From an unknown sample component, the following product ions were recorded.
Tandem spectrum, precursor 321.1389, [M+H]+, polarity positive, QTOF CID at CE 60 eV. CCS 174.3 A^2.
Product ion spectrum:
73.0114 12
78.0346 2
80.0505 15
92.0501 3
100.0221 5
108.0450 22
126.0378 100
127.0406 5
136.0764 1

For [M+H]+ the neutral molecule weighs 321.1389 - 1.0073 = 320.1316.
Elemental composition C15H20N4O2S (+2.9 ppm, RDBE 8), picked from 49 formulas within 10 ppm.
Fragment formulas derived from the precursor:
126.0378 C6H8NS+, loss of C9H13N3O2
108.0450 C6H6NO+, loss of C9H15N3OS
100.0221 C4H6NS+, loss of C11H15N3O2
92.0501 C6H6N+, loss of C9H15N3O2S
80.0505 C5H6N+, loss of C10H15N3O2S
Candidate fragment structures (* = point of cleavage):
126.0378 *C(C)c1nc(C)cs1
100.0221 *c1nc(C)cs1
92.0501 *Cc1cccnc1*
80.0505 *c1cccnc1*
Compound: CCOc1ncccc1CNC(=O)NC(C)c1nc(C)cs1; Formula: C15H20N4O2S
